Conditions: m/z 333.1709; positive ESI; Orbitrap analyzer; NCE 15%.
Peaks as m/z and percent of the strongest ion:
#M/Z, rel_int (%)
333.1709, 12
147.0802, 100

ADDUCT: [M+H]+
CANDIDATE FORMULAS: C20H20N4O (-0.3 ppm), C12H24N6O3S (+1.7 ppm), C8H23F2N8O2P (-4.0 ppm); 23 CHNOPSFCl formulas within 5 ppm
FORMULA: C20H20N4O
PRECURSOR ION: C20H21N4O+
FRAGMENTS: 147.0802 C10H11O+
SMILES: Cc1cc(C)c(C(=O)NCc2nccnc2-c2cccnc2)c(C)c1
